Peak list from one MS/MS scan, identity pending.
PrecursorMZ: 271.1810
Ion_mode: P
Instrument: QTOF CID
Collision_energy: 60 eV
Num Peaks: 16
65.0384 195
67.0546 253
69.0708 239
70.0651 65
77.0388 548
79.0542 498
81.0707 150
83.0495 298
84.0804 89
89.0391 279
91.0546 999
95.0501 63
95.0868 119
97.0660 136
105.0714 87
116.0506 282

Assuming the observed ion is [M+H]+, M is 271.1810 - 1.0073 = 270.1737 Da.
Candidates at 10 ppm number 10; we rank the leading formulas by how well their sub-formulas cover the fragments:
C17H22N2O +1.9 ppm, 98%
C10H19FN8 +7.6 ppm, 91%
C14H23FN2O2 -2.3 ppm, 85%
C15H27O2P -4.2 ppm, 83%
C16H27ClO -4.9 ppm, 45%
Scoring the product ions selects C17H22N2O (mass error +1.9 ppm, RDBE 8).
Can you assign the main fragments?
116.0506 C8H6N+, loss of C9H17NO
91.0546 C7H7+, loss of C10H16N2O; benzyl/tropylium
89.0391 C7H5+, loss of C10H18N2O
83.0495 C5H7O+, loss of C12H16N2
79.0542 C6H7+, loss of C11H16N2O
77.0388 C6H5+, loss of C11H18N2O; phenyl
67.0546 C5H7+, loss of C12H16N2O
Structural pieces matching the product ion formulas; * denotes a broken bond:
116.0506 *Cc1ccc(C#N)cc1
91.0546 *Cc1ccc(*)cc1
89.0391 *Cc1ccc(*)cc1
79.0542 *c1ccc(*)cc1
Verdict: 4-[({7,7-dimethyl-2-oxabicyclo[3.2.0]heptan-6-yl}(methyl)amino)methyl]benzonitrile, formula C17H22N2O, SMILES CN(Cc1ccc(C#N)cc1)C1C2CCOC2C1(C)C.
